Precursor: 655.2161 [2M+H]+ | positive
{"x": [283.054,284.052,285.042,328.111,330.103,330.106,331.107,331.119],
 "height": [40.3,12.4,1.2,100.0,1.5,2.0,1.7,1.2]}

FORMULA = C17H17N3O2S
INSTRUMENT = Bruker timsTOF Pro 2
COLLISION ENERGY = 40 eV
CCS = 244.8
